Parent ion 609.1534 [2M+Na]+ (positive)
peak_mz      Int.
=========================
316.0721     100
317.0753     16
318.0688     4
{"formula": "C15H16ClNO3", "precursor_ion": "C30H32Cl2N2NaO6+", "instrument": "Bruker timsTOF Pro 2", "collision_energy": "stepped 20/40/60 eV", "ccs": "244.3"}
